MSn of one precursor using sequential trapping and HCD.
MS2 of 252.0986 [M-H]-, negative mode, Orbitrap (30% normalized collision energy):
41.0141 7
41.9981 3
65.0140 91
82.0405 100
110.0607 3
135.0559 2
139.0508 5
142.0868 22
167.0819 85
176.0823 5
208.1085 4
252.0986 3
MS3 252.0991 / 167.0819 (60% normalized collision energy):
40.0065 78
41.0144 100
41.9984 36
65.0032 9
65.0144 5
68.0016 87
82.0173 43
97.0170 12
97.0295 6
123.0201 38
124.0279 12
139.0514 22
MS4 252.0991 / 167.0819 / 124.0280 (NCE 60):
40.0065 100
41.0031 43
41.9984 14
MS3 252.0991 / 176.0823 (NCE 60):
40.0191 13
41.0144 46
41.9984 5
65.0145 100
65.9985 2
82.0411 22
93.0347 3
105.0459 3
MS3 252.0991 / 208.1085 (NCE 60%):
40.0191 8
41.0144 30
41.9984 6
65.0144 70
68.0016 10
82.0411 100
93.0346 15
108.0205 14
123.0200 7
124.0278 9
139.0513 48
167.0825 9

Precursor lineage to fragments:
C11H14N3O4-, minus C2H4O3 gives C9H10N3O-
C11H14N3O4-, minus CO2 gives C10H14N3O2-
Formula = C11H15N3O4
Smiles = COC1(CC(=O)Nc2cc(C(=O)O)[nH]n2)CCC1
Name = 5-[2-(1-methoxycyclobutyl)acetamido]-1H-pyrazole-3-carboxylic acid
